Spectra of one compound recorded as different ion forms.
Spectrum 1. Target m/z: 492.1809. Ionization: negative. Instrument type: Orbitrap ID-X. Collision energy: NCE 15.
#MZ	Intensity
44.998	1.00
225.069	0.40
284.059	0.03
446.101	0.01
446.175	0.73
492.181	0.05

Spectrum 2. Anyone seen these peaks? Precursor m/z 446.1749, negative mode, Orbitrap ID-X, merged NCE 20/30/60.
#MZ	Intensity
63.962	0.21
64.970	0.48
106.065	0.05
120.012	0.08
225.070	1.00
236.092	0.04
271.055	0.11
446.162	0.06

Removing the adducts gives 447.1827 from 492.1809 as [M+HCOO]-, 447.1822 from 446.1749 as [M-H]-.
Identify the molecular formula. C22H29N3O5S
Can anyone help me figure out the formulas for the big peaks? from the [M+HCOO]- precursor, 446.175 C22H28N3O5S-; 284.059 C12H14NO5S-; 225.069 C10H13N2O2S-
Propose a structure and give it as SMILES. COc1ccc(CC(=O)NCCS(=O)(=O)N2CCN(c3ccccc3)CC2)cc1OC
